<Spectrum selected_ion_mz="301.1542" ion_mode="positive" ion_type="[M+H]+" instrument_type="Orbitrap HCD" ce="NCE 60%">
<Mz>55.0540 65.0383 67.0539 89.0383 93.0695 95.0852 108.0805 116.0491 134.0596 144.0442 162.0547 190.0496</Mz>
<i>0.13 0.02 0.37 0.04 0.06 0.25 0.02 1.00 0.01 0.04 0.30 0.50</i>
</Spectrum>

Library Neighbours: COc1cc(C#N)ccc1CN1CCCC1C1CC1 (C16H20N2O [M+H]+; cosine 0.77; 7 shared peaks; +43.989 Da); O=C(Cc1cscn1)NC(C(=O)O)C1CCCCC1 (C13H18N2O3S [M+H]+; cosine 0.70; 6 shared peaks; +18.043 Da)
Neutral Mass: 300.1474
Formula: C17H20N2O3
Fragments: 190.0496 C10H8NO3+, 162.0547 C9H8NO2+, 116.0491 C8H6N+, 95.0852 C7H11+, 67.0539 C5H7+
Smiles: O=C(NC1CCC(CO)CC1)c1coc(-c2ccccc2)n1
